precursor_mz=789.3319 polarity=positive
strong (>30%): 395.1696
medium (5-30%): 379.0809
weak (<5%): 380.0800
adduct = [2M+H]+
formula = C19H21F3N4O2
rdbe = 10
instrument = Bruker timsTOF Pro 2
collision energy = 20 eV
ccs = 275.0
